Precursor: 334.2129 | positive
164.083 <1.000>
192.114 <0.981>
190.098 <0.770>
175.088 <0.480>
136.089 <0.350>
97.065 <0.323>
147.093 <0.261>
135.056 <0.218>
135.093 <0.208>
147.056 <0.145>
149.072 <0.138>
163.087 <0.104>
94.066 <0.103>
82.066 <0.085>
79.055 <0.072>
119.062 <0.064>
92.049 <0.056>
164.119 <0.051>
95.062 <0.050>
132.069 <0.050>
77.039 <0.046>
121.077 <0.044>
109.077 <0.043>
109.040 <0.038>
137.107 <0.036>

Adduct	[M+H]+
Neutral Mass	333.2052
Candidate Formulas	C18H27N3O3 (+1.1 ppm), C13H28ClN7O (+3.7 ppm), C12H28N7O2P (+4.2 ppm), C13H27F4N3O2 (+5.1 ppm); 17 CHNOPSFCl formulas within 10 ppm
Formula	C18H27N3O3
Smiles	CCOC(=O)c1[nH]c(C2CCN(C(=O)C3CC3(C)C)CC2)nc1C
Instrument	Bruker timsTOF Pro 2
Collision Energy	60 eV
Ccs	182.1
